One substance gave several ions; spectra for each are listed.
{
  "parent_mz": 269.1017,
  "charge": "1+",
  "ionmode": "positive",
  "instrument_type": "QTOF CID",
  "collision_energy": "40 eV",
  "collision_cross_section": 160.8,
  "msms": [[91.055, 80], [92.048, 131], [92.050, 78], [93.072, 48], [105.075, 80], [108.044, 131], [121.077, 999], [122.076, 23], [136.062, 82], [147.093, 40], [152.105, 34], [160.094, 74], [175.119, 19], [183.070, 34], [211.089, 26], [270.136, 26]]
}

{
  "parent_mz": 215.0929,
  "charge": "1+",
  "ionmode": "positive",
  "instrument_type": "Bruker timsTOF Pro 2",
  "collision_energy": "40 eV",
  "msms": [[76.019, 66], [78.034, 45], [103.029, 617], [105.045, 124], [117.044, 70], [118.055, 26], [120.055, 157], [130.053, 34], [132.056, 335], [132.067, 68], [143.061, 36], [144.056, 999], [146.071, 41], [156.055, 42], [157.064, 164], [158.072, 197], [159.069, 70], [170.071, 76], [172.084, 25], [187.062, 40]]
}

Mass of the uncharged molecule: 246.1125 from 269.1017 as [M+Na]+; 246.1118 from 215.0929 as [M+H-CH3OH]+.
Assigned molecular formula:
C12H14N4O2
Formula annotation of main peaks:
from the [M+H-CH3OH]+ precursor, 158.072 C9H8N3+; 144.056 C8H6N3+; 132.056 C7H6N3+; 120.055 C6H6N3+; 103.029 C6H3N2+
Structure, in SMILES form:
COC(=O)N1CCC(Nc2ncccc2C#N)C1
